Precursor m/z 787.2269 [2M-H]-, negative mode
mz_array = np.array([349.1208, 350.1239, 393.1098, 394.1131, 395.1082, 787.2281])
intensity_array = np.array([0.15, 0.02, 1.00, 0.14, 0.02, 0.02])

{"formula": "C16H21F3N2O4S", "instrument": "Bruker timsTOF Pro 2", "collision_energy": "20 eV", "ccs": "257.6"}
